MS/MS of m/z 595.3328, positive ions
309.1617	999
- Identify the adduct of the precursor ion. [2M+Na]+
- Calc. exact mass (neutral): 286.1715
- Based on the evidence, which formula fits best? C14H26N2O2S
- What's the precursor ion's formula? C28H52N4NaO4S2+
- MS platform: Bruker timsTOF Pro 2
- Energy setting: 20 eV
- Collision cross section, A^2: 239.7
